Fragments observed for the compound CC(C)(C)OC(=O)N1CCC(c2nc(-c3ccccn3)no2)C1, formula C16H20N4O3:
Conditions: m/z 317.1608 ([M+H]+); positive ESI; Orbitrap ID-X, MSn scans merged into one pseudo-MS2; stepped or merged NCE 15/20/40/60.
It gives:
m/z	41.039	51.023	68.049	69.033	70.065	78.034	96.044	98.060	120.056	124.039	132.056	146.035	188.082	217.108	243.088	261.098
norm. int.	4	6	5	17	25	14	30	7	41	5	5	22	8	70	9	100
ann	C3H5+	C4H3+	C4H6N+	C4H5O+	C4H8N+	C5H4N+	C5H6NO+	C5H8NO+	C6H6N3+	-	C7H6N3+	C7H4N3O+	C10H10N3O+	C11H13N4O+	C12H11N4O2+	C12H13N4O3+
